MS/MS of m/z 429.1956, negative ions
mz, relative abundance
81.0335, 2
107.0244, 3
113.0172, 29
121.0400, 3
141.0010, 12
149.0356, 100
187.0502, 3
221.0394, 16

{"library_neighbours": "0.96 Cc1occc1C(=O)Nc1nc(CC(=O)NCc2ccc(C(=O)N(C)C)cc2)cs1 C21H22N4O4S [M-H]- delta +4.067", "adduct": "[M-H]-", "neutral_mass": "430.2039", "candidate_formulas": "C14H34N6O5S2 (-0.8 ppm), C22H30N4O3S (-2.3 ppm), C19H32Cl2N6O (+3.3 ppm), C19H27N8O2P (+7.9 ppm), C21H33Cl2FN4 (-8.7 ppm); 136 CHNOPSFCl formulas within 10 ppm", "formula": "C22H30N4O3S", "smiles": "Cc1occc1C(=O)Nc1nc(CC(=O)NCCN2CC=C(C(C)(C)C)CC2)cs1", "instrument": "Bruker timsTOF Pro 2", "collision_energy": "60 eV", "ccs": "200.6"}
